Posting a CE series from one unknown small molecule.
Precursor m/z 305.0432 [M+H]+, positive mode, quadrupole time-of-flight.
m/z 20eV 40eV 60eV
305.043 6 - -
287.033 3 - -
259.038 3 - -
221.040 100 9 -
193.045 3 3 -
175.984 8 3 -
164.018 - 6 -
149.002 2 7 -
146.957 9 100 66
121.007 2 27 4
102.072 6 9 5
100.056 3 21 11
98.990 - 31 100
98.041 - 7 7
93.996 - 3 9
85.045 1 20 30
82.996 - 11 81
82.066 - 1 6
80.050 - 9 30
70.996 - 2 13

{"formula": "C11H13FN2O3S2", "smiles": "O=C(CNS(=O)(=O)c1cccs1)N1CCC=C(F)C1", "name": "N-[2-(5-fluoro-1,2,3,6-tetrahydropyridin-1-yl)-2-oxoethyl]thiophene-2-sulfonamide"}
